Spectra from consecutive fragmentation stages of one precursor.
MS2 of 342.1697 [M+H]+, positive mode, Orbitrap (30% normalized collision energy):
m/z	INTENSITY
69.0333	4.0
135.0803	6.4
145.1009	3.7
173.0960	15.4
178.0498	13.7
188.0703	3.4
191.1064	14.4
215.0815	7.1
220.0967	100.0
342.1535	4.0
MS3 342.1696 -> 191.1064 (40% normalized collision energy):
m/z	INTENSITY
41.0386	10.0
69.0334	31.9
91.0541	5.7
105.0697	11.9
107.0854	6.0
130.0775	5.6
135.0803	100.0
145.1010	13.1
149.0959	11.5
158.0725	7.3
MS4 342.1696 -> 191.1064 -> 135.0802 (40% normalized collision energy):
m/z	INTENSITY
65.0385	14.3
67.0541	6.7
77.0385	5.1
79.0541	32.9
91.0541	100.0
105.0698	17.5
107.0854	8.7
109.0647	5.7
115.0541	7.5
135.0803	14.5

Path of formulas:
C20H24NO4+ -(C8H9NO2)-> C12H15O2+ -(C3H4O)-> C9H11O+
Formula: C20H23NO4
Smiles: COC(=O)c1cccc(NC(=O)CCCOc2ccc(C)cc2C)c1
